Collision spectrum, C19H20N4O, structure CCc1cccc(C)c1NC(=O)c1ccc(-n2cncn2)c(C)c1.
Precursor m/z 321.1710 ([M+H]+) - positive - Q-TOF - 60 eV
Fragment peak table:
big peaks [over 30%]: [77.039 [C6H5+]	104.050 [C7H6N+]	131.061	159.070]
mid-size peaks [5 to 30%]: [78.034	89.039 [C7H5+]	90.046 [C7H6+]	91.054 [C7H7+]	103.055 [C8H7+]	118.041	119.073 [C8H9N+]	132.045 [C8H6NO+]	158.072 [C9H8N3+]	186.067 [C10H8N3O+]]
small peaks [up to 5%]: [194.096 [C14H12N+]	197.083]
CCS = 182.9
